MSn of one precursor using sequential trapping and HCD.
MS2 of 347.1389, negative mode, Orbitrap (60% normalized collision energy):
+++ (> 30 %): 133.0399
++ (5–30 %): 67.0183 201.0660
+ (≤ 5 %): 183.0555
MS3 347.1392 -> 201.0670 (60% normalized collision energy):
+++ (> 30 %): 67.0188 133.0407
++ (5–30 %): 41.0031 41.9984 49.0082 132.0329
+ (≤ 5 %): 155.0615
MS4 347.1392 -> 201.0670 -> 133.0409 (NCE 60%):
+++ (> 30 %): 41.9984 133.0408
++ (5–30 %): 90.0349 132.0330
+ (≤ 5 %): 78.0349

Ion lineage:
C21H19N2O3- -(C10H10O)-> C11H9N2O2- -(C4H4O)-> C7H5N2O-
{"adduct": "[M-H]-", "formula": "C21H20N2O3", "name": "N-{2-[(2-phenylbutanoyl)amino]phenyl}-2-furamide", "smiles": "CCC(C(=O)Nc1ccccc1NC(=O)c1ccco1)c1ccccc1"}
